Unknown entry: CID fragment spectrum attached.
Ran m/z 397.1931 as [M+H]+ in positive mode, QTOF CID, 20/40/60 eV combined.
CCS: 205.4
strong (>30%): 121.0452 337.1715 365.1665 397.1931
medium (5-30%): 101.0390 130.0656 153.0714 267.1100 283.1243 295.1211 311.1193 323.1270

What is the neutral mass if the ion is [M+H]+? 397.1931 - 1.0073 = 396.1858 Da.
Tolerance 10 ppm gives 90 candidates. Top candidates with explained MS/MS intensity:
C16H25FN8OS +0.5 ppm, 80%
C14H27F2N6O3P +2.0 ppm, 77%
C23H25FN2O3 +2.3 ppm, 90%
Final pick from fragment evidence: C23H25FN2O3, at +2.3 ppm, RDBE 12.
Consistent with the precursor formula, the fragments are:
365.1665 C22H22FN2O2+, loss of methanol (CH4O)
337.1715 C21H22FN2O+, loss of C2H4O2
311.1193 C18H16FN2O2+, loss of C5H10O
283.1243 C17H16FN2O+, loss of C6H10O2
153.0714 C9H10FO+, loss of C14H16N2O2
121.0452 C8H6F+, loss of C15H20N2O3
101.0390 C8H5+, loss of C15H21FN2O3
Which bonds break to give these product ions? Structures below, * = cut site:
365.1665 *C(C)(C(=O)Nc1ccc2c(c1)CCC(=O)N2CC1CC1)c1ccccc1F
311.1193 *N1C(=O)CCc2cc(NC(=O)C(*)(C)c3ccccc3F)ccc21
153.0714 *C(C)(OC)c1ccccc1F
121.0452 *C(*)(C)c1ccccc1F
The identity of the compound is COC(C)(C(=O)Nc1ccc2c(c1)CCC(=O)N2CC1CC1)c1ccccc1F, formula C23H25FN2O3.
